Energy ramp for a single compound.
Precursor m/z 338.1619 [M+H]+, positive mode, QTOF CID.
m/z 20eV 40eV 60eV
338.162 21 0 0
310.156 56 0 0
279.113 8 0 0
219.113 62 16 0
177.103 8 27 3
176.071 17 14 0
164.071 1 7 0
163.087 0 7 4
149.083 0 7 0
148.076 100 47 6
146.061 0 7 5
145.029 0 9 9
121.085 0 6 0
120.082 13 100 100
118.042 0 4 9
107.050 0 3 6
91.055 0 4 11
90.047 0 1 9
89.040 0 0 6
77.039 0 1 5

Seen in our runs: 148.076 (C9H10NO+) tops the low-energy scan, 120.082 (C8H10N+) tops the high-energy scan.
{"fragments": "219.113 C12H15N2O2+; 177.103 C10H13N2O+; 176.071 C10H10NO2+; 148.076 C9H10NO+; 120.082 C8H10N+; 91.055 C7H7+", "formula": "C18H19N5O2", "smiles": "CNC(=O)c1ccc(CN(C)C(=O)Cn2nnc3ccccc32)cc1"}
